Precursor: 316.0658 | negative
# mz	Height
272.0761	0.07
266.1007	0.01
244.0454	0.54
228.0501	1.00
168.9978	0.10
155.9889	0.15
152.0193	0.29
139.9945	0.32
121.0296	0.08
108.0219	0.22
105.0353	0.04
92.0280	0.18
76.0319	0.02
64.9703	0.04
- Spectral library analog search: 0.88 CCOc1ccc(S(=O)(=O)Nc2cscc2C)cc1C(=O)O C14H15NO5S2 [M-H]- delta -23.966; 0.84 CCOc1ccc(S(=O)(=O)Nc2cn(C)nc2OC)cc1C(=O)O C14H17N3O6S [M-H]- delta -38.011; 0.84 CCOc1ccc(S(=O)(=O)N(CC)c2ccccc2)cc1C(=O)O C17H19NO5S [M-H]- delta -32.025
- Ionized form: [M-H]-
- Candidate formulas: C13H16FNO5S (-0.8 ppm), C12H14F2N3O3P (-3.2 ppm), C17H8FN5O (+5.6 ppm), C9H15F3N3O4P (-6.8 ppm), C17H16FNS2 (+7.1 ppm); 57 CHNOPSFCl formulas within 10 ppm
- Formula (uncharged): C13H16FNO5S
- Major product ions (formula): 244.0454 C10H11FNO3S-; 228.0501 C10H11FNO2S-; 152.0193 C4H7FNO2S-
- Enter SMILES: CCOc1ccc(S(=O)(=O)N2CCC(F)C2)cc1C(=O)O
- MS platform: Bruker timsTOF Pro 2
- Energy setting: 20/40/60 eV combined
- CCS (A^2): 168.3
